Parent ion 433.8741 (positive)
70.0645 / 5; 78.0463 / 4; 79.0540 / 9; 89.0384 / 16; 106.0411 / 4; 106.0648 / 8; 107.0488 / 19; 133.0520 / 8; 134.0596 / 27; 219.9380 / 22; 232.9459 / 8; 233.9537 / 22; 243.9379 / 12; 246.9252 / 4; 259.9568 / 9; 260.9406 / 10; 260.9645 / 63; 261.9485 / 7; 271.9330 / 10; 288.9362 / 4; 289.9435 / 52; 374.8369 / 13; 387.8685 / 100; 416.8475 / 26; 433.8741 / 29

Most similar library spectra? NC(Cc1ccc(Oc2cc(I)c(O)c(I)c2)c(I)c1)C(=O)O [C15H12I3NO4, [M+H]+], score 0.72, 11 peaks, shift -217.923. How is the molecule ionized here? [M+H]+. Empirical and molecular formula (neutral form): C9H9I2NO3. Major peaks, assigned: 416.8475 C9H7I2O3+; 387.8685 C8H8I2NO+; 289.9435 C9H7IO3+; 260.9645 C8H8INO+; 134.0596 C8H8NO+. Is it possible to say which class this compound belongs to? Carboxylic acids and derivatives. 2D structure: c1(I)cc(CC(N)C(=O)O)cc(I)c1O. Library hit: 3,5-Diiodo-L-tyrosine. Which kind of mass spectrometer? Orbitrap ID-X, MSn scans merged into one pseudo-MS2. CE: NCE 20/30/40/60 merged.
